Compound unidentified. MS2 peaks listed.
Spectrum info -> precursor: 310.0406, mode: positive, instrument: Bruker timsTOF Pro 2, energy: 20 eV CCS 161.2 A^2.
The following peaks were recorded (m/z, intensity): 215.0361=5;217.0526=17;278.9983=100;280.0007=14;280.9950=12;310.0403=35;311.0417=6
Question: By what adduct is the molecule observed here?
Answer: [M+Na]+
Question: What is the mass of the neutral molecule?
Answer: 287.0511
Question: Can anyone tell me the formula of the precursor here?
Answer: C9H13N5NaO2S2+
Question: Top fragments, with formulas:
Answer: 278.9983 C8H8N4NaO2S2+, 217.0526 C8H10N4NaS+, 215.0361 C8H8N4NaS+
Question: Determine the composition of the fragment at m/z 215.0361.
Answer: C8H8N4NaS+
Question: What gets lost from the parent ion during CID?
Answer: CH5N (methylamine) to 278.9983
Question: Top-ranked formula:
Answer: C9H13N5O2S2
Question: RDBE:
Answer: 6
Question: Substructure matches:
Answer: sulfonamide, pyrazole, thiazole
Question: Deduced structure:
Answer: c1cc(-c2nc(CNS(=O)(=O)NC)cs2)nn1C
